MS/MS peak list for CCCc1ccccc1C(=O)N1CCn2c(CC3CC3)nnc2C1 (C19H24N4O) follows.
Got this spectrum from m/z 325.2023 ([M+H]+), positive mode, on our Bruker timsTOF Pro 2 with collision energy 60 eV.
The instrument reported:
Peak m/z: 129.070 128.062 91.055 127.055 117.070 119.086 132.057 147.081 115.055 77.039 103.055 131.049
I(rel): 100 87 66 32 11 10 7 4 4 3 3 3
ann: [C10H9+] [C10H8+] [C7H7+] [C10H7+] [C9H9+] [C9H11+] [C7H6N3+] [C10H11O+] [C9H7+] [C6H5+] [C8H7+] [C9H7O+]
CCS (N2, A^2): 181.7
